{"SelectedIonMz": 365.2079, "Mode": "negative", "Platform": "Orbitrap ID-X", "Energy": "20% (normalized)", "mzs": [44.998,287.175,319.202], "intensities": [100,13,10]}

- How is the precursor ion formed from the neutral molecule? [M+HCOO]-
- State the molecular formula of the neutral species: C18H28N2O3
- Which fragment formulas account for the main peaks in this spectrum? 319.202 C18H27N2O3-; 287.175 C17H23N2O2-
- What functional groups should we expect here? amide; alcohol; methoxy; secondary amine; benzene ring; pyrrolidine
- Molecular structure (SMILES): C(O)(c1ccccc1)C(C)NC(=O)C(C)C(OC)C1CCCN1
- Compound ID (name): Dap-NE
